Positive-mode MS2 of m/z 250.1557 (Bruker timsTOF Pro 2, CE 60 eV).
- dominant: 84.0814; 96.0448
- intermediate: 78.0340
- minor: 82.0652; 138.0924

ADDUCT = [M+H]+
NEUTRAL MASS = 249.1477
PRECURSOR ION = C13H20N3O2+
FRAGMENTS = 96.0448 C5H6NO+; 84.0814 C5H10N+; 78.0340 C5H4N+
DIAGNOSTIC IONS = 84.0814 = tetrahydropyridinium (piperidine type)
FORMULA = C13H19N3O2
RDBE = 6
GROUPS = amide; primary amine; pyridine; piperidine
SMILES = NC1CCCN(C(=O)CCn2ccccc2=O)C1
